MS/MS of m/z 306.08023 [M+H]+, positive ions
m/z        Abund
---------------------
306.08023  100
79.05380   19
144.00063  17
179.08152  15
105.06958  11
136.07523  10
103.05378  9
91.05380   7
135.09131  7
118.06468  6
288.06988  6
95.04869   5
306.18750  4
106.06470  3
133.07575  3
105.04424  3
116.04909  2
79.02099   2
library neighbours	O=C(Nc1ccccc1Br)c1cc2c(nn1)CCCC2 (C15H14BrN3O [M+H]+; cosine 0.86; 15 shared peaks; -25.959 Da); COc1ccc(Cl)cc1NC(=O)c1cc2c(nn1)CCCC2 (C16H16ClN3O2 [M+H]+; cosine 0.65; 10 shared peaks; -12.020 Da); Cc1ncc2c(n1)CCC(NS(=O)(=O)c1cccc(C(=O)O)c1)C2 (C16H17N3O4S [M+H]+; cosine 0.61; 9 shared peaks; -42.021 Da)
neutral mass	305.0731
formula	C15H13ClFN3O
fragments	288.06988 C15H12ClFN3+; 144.00063 C6H4ClFN+; 135.09131 C8H11N2+; 118.06468 C8H8N+
smiles	O=C(Nc1ccc(Cl)c(F)c1)c1cc2c(nn1)CCCC2
instrument	Orbitrap ID-X
collision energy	stepped or merged NCE 20/30/60
